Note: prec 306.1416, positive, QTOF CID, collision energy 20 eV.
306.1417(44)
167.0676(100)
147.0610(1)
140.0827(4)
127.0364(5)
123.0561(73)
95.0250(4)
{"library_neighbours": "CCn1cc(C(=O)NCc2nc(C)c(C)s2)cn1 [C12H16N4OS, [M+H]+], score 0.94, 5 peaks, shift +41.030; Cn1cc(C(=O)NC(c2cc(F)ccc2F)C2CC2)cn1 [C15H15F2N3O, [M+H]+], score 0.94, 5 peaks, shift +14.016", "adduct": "[M+H]+", "formula": "C16H17F2N3O", "fragments": "167.0676 C10H9F2+, 140.0827 C6H10N3O+, 127.0364 C7H5F2+, 123.0561 C6H7N2O+, 95.0250 C4H3N2O+", "rdbe": "9", "smiles": "c1cc(F)c(C(NC(=O)c2cnn(CC)c2)C2CC2)cc1F"}
